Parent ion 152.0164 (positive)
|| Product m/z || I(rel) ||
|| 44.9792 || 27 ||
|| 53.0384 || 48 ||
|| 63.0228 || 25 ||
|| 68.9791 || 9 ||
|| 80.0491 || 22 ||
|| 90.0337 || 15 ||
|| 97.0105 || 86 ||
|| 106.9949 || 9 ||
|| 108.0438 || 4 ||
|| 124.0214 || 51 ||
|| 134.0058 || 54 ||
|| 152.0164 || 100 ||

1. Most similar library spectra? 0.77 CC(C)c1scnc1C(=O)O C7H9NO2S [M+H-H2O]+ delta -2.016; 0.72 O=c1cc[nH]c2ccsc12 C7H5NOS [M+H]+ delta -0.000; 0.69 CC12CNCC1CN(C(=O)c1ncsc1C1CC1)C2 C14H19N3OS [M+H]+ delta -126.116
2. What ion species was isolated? [M+H-H2O]+
3. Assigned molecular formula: C7H7NO2S
4. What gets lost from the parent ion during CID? H2O (water) to 134.0058; CO (carbon monoxide) to 124.0214
5. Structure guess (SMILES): O=C(O)c1ncsc1C1CC1
6. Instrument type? Orbitrap ID-X, MSn scans merged into one pseudo-MS2
7. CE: merged NCE 20/40/45/60
